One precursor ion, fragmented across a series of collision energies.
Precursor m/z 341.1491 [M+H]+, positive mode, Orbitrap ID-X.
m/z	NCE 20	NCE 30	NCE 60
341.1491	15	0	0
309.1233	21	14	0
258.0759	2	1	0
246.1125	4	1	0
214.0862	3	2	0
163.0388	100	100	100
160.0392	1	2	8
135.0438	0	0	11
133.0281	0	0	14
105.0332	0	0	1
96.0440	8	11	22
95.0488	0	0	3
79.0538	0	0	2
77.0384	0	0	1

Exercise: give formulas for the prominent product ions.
309.1233 C18H17N2O3+, 163.0388 C9H7O3+, 135.0438 C8H7O2+, 133.0281 C8H5O2+, 96.0440 C5H6NO+
Write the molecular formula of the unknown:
C19H20N2O4
Structure, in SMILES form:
c1cccc(C(=O)N2CCC(Oc3cccnc3)CC2)c1C(=O)OC
